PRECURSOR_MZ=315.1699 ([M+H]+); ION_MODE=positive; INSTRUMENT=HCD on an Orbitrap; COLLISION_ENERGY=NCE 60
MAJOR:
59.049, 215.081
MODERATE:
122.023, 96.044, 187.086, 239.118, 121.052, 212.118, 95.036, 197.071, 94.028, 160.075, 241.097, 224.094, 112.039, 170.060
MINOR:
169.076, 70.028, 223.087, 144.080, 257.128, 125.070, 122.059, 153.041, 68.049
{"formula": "C18H22N2O3", "fragments": "239.118 C15H15N2O+; 215.081 C12H11N2O2+; 187.086 C11H11N2O+; 122.023 C6H4NO2+; 121.052 C7H7NO+; 96.044 C5H6NO+; 95.036 C5H5NO+; 59.049 C3H7O+", "groups": "amide, methoxy, benzene ring, pyridine", "smiles": "COCCOc1cc(C(=O)Nc2ccccc2C(C)C)ccn1"}
